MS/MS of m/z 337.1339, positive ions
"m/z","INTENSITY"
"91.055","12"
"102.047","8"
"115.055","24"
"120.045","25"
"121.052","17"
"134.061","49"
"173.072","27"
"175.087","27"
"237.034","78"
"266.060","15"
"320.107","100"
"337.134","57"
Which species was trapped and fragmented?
[M+H]+
Formula:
C15H20N4O3S
Any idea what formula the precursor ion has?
C15H21N4O3S+
Anyone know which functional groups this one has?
methoxy; primary amine; sulfonamide; benzene ring; pyrrolidine; pyrazole
Connectivity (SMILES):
COc1ccccc1-n1cc(S(=O)(=O)N2CCCC2CN)cn1
Proper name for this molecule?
1-(1-{[1-(2-methoxyphenyl)-1H-pyrazol-4-yl]sulfonyl}pyrrolidin-2-yl)methanamine
Instrument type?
Bruker timsTOF Pro 2
Energy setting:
20/40/60 eV combined
Collision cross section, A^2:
184.9
